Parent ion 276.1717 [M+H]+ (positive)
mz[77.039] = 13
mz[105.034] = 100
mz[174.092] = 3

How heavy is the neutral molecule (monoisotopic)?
275.1634
Which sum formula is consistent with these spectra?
C15H21N3O2
PRECURSOR_FORMULA:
C15H22N3O2+
Q: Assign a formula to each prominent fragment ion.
105.034 C7H5O+; 77.039 C6H5+
Which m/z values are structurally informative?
105.034 = benzoyl, 77.039 = phenyl
Substructures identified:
amide; primary amine; benzene ring; pyrrolidine
Compound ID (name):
N-(3-aminopropyl)-1-benzoylpyrrolidine-2-carboxamide
Annotation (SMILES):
NCCCNC(=O)C1CCCN1C(=O)c1ccccc1
Instrument:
Bruker timsTOF Pro 2
CE:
40 eV
